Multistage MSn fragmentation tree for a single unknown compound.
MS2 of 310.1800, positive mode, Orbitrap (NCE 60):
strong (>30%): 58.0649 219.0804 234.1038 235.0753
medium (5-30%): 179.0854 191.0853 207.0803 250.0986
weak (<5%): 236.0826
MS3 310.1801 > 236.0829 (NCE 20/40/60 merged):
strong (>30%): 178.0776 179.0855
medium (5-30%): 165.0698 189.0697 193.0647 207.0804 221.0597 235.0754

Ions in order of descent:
C20H24NO2+ -(C4H12N)-> C16H12O2+
ADDUCT: [M+H]+
FORMULA: C20H23NO2
CLASS: 6,6a-secoaporphines
NP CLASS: Alkaloids; Tyrosine alkaloids
NAME: Atherosperminine
SMILES: COc1cc(CCN(C)C)c2ccc3ccccc3c2c1OC
